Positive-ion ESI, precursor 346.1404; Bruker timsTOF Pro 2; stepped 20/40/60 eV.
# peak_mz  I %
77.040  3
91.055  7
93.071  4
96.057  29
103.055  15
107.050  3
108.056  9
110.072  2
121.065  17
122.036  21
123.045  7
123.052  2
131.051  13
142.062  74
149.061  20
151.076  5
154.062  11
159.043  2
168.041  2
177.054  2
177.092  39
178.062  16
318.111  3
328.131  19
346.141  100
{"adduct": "[M+H]+", "neutral_mass": "345.1325", "formula": "C17H19N3O5", "fragments": "328.131 C17H18N3O4+, 178.062 C8H8N3O2+, 177.092 C11H13O2+, 149.061 C9H9O2+, 142.062 C5H8N3O2+, 122.036 C5H4N3O+, 121.065 C8H9O+, 96.057 C4H6N3+", "rdbe": "10", "name": "2-[3-(8-ethoxy-3,4-dihydro-2H-1-benzopyran-3-amido)-1H-pyrazol-1-yl]acetic acid", "smiles": "OC(=O)Cn1ccc(NC(=O)C2COc3c(cccc3OCC)C2)n1"}
